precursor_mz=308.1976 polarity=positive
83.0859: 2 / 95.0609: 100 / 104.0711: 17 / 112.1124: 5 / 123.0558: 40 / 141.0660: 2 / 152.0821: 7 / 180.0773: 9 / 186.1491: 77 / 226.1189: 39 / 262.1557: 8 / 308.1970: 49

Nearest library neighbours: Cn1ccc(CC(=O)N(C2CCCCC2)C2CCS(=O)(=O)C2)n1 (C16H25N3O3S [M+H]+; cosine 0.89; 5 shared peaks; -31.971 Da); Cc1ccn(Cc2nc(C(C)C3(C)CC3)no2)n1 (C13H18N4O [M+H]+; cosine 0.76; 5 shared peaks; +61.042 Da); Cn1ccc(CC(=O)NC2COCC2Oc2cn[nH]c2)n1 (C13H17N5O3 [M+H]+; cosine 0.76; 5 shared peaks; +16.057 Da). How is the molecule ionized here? [M+H]+. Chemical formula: C16H25N3O3. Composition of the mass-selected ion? C16H26N3O3+. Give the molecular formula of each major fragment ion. 186.1491 C10H20NO2+, 123.0558 C6H7N2O+, 95.0609 C5H7N2+. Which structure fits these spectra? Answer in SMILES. CCOC(=O)CN(C(=O)Cc1cnn(C)c1)C1CCCCC1. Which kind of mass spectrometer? Bruker timsTOF Pro 2. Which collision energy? stepped 20/40/60 eV. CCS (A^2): 181.8.
